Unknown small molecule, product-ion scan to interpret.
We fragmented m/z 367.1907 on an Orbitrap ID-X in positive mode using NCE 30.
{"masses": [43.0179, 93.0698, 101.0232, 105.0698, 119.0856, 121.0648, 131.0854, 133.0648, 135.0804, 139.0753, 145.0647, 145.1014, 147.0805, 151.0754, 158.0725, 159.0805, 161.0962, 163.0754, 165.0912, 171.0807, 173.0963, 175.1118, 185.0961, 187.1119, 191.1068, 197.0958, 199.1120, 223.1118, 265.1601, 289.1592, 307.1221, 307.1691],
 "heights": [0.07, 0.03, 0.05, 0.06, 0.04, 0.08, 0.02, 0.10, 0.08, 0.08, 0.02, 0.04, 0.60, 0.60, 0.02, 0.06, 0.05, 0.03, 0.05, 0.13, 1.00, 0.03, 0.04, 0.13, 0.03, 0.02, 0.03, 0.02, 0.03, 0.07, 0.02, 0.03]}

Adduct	[M+H]+
Neutral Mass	366.1831
Precursor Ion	C23H27O4+
Fragments	187.1119 C13H15O+, 173.0963 C12H13O+, 171.0807 C12H11O+, 151.0754 C9H11O2+, 147.0805 C10H11O+, 139.0753 C8H11O2+, 133.0648 C9H9O+, 121.0648 C8H9O+
Formula	C23H26O4
Rdbe	11
Class	Pregnane steroids
Groups	ester, ketone, steroid-type tetracycle
Smiles	CC(=O)OCC(=O)C1=CCC2C3CCC4=CC(=O)C=CC4(C)C3=CCC12C
